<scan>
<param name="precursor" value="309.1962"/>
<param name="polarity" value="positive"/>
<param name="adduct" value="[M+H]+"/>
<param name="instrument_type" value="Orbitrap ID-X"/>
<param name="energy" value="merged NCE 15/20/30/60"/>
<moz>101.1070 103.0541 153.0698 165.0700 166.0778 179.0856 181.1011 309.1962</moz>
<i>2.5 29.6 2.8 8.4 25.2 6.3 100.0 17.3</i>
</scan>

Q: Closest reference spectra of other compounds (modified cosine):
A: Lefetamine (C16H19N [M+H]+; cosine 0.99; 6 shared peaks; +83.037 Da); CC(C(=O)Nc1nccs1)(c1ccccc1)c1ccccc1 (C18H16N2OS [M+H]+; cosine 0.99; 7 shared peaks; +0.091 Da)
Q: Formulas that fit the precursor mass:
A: C20H24N2O (+0.2 ppm), C12H26ClFN6 (-0.7 ppm), C17H25FN2O2 (-3.5 ppm); 6 CHNOPSFCl formulas within 5 ppm
Q: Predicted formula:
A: C20H24N2O
Q: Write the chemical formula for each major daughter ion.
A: 181.1011 C14H13+; 179.0856 C14H11+; 166.0778 C13H10+; 165.0700 C13H9+; 103.0541 C8H7+
Q: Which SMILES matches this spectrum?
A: CN1CCN(C(=O)C(C)(c2ccccc2)c2ccccc2)CC1
